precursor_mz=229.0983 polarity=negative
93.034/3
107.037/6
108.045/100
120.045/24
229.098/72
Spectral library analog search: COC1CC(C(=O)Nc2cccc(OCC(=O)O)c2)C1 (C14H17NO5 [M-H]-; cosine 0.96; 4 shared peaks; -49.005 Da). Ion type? [M-H]-. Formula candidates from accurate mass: C13H14N2O2 (+0.2 ppm), C8H17F3N2S (-3.8 ppm), C10H15FN2O3 (-4.8 ppm); 7 CHNOPSFCl formulas within 5 ppm. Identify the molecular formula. C13H14N2O2. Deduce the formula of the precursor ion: C13H13N2O2-. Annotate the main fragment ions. 120.045 C7H6NO-, 108.045 C6H6NO-, 107.037 C6H5NO-. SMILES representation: c1cc(O)c(Cc2cc(N)ccc2O)cc1N. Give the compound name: 2,2'-Methylenebis(4-aminophenol). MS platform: Orbitrap ID-X. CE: merged NCE 20/30/60.
